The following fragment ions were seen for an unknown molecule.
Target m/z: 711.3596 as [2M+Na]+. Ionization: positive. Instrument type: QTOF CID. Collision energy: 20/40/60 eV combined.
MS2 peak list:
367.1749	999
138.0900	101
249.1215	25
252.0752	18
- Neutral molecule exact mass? 344.1848
- Which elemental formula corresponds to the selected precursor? C36H48N8NaO6+
- What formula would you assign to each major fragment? 367.1749 C18H24N4NaO3+; 138.0900 C6H13NNaO+
- Which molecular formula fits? C18H24N4O3
- Which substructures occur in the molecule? alcohol, urea, benzene ring, pyrrolidine
- What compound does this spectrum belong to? 2-(hydroxymethyl)-3-methyl-N-[2-(3-phenyl-1,2,4-oxadiazol-5-yl)propyl]pyrrolidine-1-carboxamide
- What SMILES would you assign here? CC(CNC(=O)N1CCC(C)C1CO)c1nc(-c2ccccc2)no1
